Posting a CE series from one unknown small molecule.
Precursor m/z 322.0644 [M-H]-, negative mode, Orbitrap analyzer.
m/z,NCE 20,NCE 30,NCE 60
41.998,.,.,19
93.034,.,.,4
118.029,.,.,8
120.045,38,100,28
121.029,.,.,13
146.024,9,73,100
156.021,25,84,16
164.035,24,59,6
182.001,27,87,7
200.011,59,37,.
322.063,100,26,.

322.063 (C16H14ClFNO3-) dominates at low energy and 146.024 (C8H4NO2-) at high energy.
Main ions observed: 200.011 C8H7ClNO3-, 182.001 C8H5ClNO2-, 164.035 C8H6NO3-, 156.021 C7H7ClNO-, 146.024 C8H4NO2-, 120.045 C7H6NO-, 41.998 CNO-. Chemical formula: C16H15ClFNO3. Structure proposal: C(Cc1ccc(F)cc1)OC(=O)NCc1ccc(Cl)c(O)c1. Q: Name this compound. 4-FLUOROPHENETHYL 4-CHLORO-3-HYDROXYBENZYLCARBAMATE.
